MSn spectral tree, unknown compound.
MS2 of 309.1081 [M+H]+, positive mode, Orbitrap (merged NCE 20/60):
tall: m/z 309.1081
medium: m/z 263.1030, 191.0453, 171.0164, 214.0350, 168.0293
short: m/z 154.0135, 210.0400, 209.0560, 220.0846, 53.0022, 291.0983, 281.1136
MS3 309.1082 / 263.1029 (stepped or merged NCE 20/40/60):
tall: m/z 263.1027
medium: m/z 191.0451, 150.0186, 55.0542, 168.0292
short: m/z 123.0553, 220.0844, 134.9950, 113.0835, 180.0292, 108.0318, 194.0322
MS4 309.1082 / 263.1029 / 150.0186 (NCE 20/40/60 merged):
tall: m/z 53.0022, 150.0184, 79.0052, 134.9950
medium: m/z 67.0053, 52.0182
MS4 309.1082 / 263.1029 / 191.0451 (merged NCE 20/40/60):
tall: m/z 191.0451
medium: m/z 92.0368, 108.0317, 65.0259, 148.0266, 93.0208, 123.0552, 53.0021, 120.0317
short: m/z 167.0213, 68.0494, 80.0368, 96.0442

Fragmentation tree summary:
C14H17N2O6+, minus CH2O2 gives C13H15N2O4+, minus C6H11NO gives C7H4NO3+
C14H17N2O6+, minus CH2O2 gives C13H15N2O4+, minus C4H8O gives C9H7N2O3+
formula	C14H16N2O6
smiles	COc1c2n(cc(C(=O)O)c1=O)CC1OCCC(C)N1C2=O
